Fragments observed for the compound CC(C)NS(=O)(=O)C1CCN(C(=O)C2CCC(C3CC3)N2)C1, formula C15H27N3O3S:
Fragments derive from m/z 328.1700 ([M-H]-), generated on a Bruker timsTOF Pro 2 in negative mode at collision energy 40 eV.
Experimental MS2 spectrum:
mz,intensity
122.029,100
64.970,24
63.962,17
121.027,5
105.998,2
Collision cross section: 183.2
